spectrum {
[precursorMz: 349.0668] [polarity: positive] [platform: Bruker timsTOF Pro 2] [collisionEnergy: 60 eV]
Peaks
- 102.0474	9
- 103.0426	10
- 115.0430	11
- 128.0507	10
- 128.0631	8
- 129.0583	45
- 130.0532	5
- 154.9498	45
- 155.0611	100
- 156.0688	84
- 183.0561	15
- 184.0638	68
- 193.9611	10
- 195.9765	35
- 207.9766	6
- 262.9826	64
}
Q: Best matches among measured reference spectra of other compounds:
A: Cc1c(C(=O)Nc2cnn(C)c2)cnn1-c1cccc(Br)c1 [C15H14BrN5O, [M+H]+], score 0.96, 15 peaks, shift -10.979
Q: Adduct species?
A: [M+H]+
Q: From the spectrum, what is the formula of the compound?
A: C15H17BrN4O
Q: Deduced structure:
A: Cc1c(C(=O)N2CCNCC2)cnn1-c1cccc(Br)c1
